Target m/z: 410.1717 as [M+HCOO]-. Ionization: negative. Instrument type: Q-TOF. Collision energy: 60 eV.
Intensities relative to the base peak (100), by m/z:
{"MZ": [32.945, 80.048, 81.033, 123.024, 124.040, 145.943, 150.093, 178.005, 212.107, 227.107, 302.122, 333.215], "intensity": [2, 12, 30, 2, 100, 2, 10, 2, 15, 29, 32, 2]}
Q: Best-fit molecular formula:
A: C21H23N3O3
Q: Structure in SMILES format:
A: Cc1occc1C(=O)NC1CCN(C(=O)c2cn(C)c3ccccc23)CC1
Q: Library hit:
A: 2-methyl-N-[1-(1-methyl-1H-indole-3-carbonyl)piperidin-4-yl]furan-3-carboxamide
